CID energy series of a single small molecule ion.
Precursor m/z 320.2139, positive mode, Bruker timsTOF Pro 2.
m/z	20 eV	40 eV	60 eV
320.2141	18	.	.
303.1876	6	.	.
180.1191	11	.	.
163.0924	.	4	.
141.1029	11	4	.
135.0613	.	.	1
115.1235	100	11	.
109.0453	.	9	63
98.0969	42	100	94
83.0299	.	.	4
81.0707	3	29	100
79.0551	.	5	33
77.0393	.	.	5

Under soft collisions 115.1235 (C6H15N2+) leads; under hard collisions 81.0707 (C6H9+) leads.
1. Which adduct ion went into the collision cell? [M+H]+
2. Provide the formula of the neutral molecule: C18H26FN3O
3. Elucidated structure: NC1CCCCC1NC(=O)NC1CCC(c2cccc(F)c2)C1
4. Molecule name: rac-1-[(1R,2R)-2-aminocyclohexyl]-3-[3-(3-fluorophenyl)cyclopentyl]urea
